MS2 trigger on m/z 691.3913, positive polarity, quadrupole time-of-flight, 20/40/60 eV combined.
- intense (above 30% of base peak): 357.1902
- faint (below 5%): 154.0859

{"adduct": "[2M+Na]+", "formula": "C17H26N4O3", "rdbe": "7", "groups": "amide, lactam, piperidine", "smiles": "CCc1nc(C2CCCN(C(=O)CN3CCCCCC3=O)C2)no1"}
